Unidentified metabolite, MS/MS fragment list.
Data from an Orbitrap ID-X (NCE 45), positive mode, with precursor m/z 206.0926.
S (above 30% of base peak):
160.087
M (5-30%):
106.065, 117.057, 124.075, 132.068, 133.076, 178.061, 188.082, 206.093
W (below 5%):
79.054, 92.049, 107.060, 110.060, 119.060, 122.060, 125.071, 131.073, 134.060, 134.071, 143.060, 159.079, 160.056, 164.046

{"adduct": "[M+H]+", "formula": "C10H11N3O2", "smiles": "Cc1cnc2c(c1)c(C)nn2CC(=O)O"}
